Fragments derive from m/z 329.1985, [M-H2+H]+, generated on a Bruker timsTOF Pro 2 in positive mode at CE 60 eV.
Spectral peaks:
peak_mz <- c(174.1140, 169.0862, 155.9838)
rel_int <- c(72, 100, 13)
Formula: C18H26N4O2. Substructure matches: lactam, aniline nitrogen, urea, benzene ring. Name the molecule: N-[(2-methyl-5-oxopyrrolidin-2-yl)methyl]-4-phenyl-1,4-diazepane-1-carboxamide. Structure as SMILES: CC1(CNC(=O)N2CCCN(c3ccccc3)CC2)CCC(=O)N1.
